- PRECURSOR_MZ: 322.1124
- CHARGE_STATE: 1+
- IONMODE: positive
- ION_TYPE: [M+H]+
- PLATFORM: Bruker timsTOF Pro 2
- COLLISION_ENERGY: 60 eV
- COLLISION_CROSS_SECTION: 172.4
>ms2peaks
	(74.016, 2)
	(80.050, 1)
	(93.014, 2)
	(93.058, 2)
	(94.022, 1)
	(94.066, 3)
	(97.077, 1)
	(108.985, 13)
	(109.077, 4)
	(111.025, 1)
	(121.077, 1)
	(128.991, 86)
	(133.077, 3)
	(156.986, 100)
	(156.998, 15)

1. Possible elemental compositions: C16H17ClFN3O (+2.2 ppm), C9H19N7O2S2 (+3.0 ppm), C15H22Cl2FNO (-3.5 ppm), C19H16ClN3 (+5.8 ppm); 52 CHNOPSFCl formulas within 10 ppm
2. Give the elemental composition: C16H17ClFN3O
3. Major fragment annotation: 156.986 C7H3ClFO+, 128.991 C6H3ClF+
4. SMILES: Cc1n[nH]c(C)c1C1CCCN1C(=O)c1ccc(F)cc1Cl
5. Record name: 4-[1-(2-chloro-4-fluorobenzoyl)pyrrolidin-2-yl]-3,5-dimethyl-1H-pyrazole
